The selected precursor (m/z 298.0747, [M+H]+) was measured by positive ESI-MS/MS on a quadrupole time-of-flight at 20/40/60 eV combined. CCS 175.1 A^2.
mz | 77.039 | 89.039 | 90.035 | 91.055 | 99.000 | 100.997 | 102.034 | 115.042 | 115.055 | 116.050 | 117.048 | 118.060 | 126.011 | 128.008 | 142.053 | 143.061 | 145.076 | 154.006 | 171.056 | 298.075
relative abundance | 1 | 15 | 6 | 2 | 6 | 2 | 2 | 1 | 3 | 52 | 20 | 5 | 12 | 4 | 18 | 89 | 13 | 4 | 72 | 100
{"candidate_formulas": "C16H12ClN3O (+1.8 ppm), C15H17Cl2NO (-4.4 ppm), C17H7N5O (+8.0 ppm); 46 CHNOPSFCl formulas within 10 ppm", "formula": "C16H12ClN3O", "fragments": "171.056 C10H7N2O+; 154.006 C7H5ClNO+; 145.076 C9H9N2+; 142.053 C9H6N2+; 126.011 C6H5ClN+; 90.035 C6H4N+; 89.039 C7H5+", "smiles": "O=C(Nc1ccccc1Cl)c1cccc(-n2cccn2)c1"}
